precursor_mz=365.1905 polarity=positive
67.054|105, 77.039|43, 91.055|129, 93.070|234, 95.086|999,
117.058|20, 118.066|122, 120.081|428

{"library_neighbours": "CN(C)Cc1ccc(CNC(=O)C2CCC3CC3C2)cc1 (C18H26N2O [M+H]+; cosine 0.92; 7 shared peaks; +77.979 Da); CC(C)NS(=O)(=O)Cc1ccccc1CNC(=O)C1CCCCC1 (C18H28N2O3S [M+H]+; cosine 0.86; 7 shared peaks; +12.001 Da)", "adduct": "[M+H]+", "candidate_formulas": "C18H33ClO3S (-1.8 ppm), C19H28N2O3S (+3.2 ppm), C22H24F4 (+5.0 ppm); 55 CHNOPSFCl formulas within 10 ppm", "formula": "C19H28N2O3S", "fragments": "120.081 C8H10N+, 118.066 C8H8N+, 95.086 C7H11+, 93.070 C7H9+, 91.055 C7H7+, 77.039 C6H5+, 67.054 C5H7+", "rdbe": "7", "groups": "amide, sulfonamide, benzene ring", "smiles": "CC(C)NS(=O)(=O)Cc1ccccc1CNC(=O)C1CC2CCC1C2", "instrument": "Bruker timsTOF Pro 2", "collision_energy": "60 eV", "ccs": "187.0"}
